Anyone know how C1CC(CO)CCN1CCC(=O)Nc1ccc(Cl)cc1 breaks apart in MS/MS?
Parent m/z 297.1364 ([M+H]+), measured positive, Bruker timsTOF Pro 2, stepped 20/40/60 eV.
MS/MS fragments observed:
- s (above 30% of base peak): 128.1075 [C7H14NO+]
- m (5-30%): 83.0493 [C5H7O+]; 110.0606 [C6H8NO+]; 110.0967 [C7H12N+]; 191.1547 [C12H19N2+]; 297.1370 [C15H22ClN2O2+]
- w (below 5%): 68.0495 [C4H6N+]; 105.0702 [C8H9+]; 189.1391 [C12H17N2+]
